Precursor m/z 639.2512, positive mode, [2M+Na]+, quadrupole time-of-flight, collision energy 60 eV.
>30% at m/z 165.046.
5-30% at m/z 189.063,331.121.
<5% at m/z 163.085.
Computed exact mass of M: 308.1307. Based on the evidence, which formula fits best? C14H20N4O2S. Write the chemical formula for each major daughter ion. 165.046 C6H10N2NaS+; 163.085 C7H12N2NaO+. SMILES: s1ccnc1C(CC)NC(=O)Nc1cc(C(C)(C)C)on1.
